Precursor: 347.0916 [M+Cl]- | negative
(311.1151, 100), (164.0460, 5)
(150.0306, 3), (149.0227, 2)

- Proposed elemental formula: C16H16N4O3
- Substructure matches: amide; benzene ring; pyrimidine
- Structure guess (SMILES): Cc1cccc(C)c1NC(=O)Cn1cnc2onc(C)c2c1=O
- What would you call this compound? N-(2,6-DIMETHYLPHENYL)-2-{3-METHYL-4-OXO-4H,5H-[1,2]OXAZOLO[5,4-D]PYRIMIDIN-5-YL}ACETAMIDE
- Instrument: Orbitrap ID-X
- CE: 20% (normalized)
